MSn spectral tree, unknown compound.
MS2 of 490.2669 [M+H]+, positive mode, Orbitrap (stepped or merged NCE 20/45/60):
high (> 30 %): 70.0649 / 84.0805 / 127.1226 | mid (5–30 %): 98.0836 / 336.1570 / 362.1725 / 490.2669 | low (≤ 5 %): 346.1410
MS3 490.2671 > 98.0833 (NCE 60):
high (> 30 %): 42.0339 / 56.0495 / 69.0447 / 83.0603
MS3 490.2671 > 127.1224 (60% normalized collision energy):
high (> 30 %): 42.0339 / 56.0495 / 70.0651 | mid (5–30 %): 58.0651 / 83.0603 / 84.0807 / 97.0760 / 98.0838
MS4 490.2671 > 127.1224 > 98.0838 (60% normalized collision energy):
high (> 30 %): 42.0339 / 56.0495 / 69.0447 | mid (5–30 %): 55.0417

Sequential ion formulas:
C25H32N9O2+ -(C20H22N7O2)-> C5H10N2+
C25H32N9O2+ -(C18H17N7O2)-> C7H15N2+ -(C2H5)-> C5H10N2+
Composition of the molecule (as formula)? C25H31N9O2. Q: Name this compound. golidocitinib. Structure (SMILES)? COc1nn(C)cc1Nc1nccc(-c2c[nH]c3c(NC(=O)C(C)N4CCN(C)CC4)cccc23)n1.
